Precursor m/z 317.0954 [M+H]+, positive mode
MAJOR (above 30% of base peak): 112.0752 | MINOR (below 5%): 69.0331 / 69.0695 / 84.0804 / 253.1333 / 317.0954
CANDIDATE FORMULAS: C16H16N2O3S (-0.1 ppm), C14H18F2N2S2 (+0.6 ppm), C14H18FO5P (+1.7 ppm); 33 CHNOPSFCl formulas within 5 ppm
FORMULA: C16H16N2O3S
FRAGMENTS: 112.0752 C6H10NO+
SMILES: O=C1CCCN1CCN1c2cccc3cccc(c23)S1(=O)=O
INSTRUMENT: Orbitrap ID-X
COLLISION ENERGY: NCE 30%
